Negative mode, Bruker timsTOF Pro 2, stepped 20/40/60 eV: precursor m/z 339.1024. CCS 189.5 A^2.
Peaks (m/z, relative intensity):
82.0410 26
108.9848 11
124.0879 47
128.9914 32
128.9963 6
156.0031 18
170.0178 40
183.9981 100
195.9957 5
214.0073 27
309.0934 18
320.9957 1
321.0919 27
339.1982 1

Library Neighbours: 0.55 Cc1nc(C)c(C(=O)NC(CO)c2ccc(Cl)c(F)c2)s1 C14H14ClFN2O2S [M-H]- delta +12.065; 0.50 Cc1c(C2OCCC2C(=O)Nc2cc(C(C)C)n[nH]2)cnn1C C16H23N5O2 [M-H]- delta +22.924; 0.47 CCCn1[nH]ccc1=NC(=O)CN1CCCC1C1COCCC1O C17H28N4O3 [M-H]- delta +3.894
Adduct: [M-H]-
Formula: C15H18ClFN4O2
Precursor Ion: C15H17ClFN4O2-
Groups: alcohol, urea, benzene ring, pyrazole, aryl fluoride, aryl chloride
Smiles: CCCn1nccc1NC(=O)NC(CO)c1ccc(Cl)c(F)c1
